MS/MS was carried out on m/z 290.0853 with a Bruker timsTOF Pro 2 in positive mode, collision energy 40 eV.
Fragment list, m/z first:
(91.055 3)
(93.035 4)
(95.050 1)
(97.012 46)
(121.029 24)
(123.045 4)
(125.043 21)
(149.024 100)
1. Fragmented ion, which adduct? [M+H]+
2. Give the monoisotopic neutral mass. 289.0773
3. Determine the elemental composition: C15H15NO3S
4. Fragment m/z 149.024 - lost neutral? C7H11NS
5. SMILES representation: CC(Cc1cccs1)NC(=O)c1ccc2c(c1)OCO2
